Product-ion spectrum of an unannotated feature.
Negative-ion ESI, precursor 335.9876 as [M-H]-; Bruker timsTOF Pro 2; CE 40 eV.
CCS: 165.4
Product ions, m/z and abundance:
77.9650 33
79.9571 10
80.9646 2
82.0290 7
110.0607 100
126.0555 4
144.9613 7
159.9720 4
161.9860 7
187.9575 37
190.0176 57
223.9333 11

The [M-H]- assignment implies a neutral mass of 335.9876 + 1.0073 = 336.9949 Da.
Formula: C12H13Cl2NO4S, +1.9 ppm, RDBE 6 (one of 102 candidates at 10 ppm).
Consistent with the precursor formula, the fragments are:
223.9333 C6H4Cl2NO2S-, loss of C6H8O2
190.0176 C6H8NO4S-, loss of C6H4Cl2
187.9575 C6H3ClNO2S-, loss of C6H9ClO2
161.9860 C4H4NO4S-, loss of C8H8Cl2
144.9613 C6H3Cl2-, loss of C6H9NO4S
110.0607 C6H8NO-, loss of C6H4Cl2O3S
82.0290 C4H4NO-, loss of C8H8Cl2O3S
79.9571 O3S-, loss of C12H12Cl2NO
77.9650 NO2S-, loss of C12H12Cl2O2
It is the C12H13Cl2NO4S compound drawn as O=C(O)C1CCC(NS(=O)(=O)c2c(Cl)cccc2Cl)C1.
